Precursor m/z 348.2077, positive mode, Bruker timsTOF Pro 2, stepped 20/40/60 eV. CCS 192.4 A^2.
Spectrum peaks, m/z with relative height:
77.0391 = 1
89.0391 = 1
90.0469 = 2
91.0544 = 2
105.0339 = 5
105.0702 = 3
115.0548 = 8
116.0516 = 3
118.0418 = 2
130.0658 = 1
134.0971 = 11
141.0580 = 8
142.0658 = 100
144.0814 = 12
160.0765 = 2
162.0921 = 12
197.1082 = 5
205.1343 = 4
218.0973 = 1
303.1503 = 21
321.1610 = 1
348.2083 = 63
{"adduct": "[M+H]+", "formula": "C22H25N3O", "smiles": "CCN(Cc1ccc(C(=O)N(C)C)cc1)Cc1ccc2ncccc2c1"}
